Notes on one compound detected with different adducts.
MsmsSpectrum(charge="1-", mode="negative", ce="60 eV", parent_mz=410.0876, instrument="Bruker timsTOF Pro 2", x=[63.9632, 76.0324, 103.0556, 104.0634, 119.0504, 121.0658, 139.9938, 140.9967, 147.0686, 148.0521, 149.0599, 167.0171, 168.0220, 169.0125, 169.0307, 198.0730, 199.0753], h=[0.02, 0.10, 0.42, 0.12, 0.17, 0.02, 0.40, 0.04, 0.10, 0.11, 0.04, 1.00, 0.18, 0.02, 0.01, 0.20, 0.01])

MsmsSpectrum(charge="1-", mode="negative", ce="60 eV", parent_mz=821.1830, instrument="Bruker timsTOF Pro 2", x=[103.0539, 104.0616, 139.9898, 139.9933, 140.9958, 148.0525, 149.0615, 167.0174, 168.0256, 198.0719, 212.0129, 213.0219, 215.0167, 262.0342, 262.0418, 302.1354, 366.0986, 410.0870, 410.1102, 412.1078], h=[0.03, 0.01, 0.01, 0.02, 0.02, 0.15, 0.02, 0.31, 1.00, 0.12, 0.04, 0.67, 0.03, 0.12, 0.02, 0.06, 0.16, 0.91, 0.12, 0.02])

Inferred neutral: 411.0949 from 410.0876 as [M-H]-, 411.0951 from 821.1830 as [2M-H]-
1. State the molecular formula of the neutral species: C19H19F2NO5S
2. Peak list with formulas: from the [M-H]- precursor, 167.0171 C8H7O2S-; 139.9938 C6H4O2S-; 119.0504 C8H7O-; 104.0634 C8H8-; 103.0556 C8H7-
3. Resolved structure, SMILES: O=C(O)CCc1ccc(S(=O)(=O)N2CCCc3cc(OC(F)F)ccc32)cc1
